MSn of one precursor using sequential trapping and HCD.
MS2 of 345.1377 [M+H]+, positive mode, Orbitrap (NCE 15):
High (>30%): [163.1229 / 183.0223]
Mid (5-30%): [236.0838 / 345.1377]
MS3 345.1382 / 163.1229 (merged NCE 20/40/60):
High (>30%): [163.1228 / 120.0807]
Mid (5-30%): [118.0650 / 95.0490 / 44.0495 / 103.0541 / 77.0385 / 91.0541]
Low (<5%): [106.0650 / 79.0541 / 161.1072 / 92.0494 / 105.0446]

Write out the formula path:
C17H21N4O2S+, minus C7H6N2O2S gives C10H15N2+
formula: C17H20N4O2S
smiles: Cc1cc(=O)nc(SCC(=O)N2CCN(c3ccccc3)CC2)[nH]1
